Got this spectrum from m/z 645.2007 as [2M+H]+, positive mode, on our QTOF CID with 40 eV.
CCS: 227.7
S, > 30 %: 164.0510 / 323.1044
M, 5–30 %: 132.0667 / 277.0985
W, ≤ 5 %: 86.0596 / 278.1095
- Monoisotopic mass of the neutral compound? 322.0965
- Give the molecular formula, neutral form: C15H15FN2O5
- Precursor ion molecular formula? C30H31F2N4O10+
- Structure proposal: c1cc2c(cc1F)NC(=O)CC2C(=O)N1CCOC(C(=O)O)C1
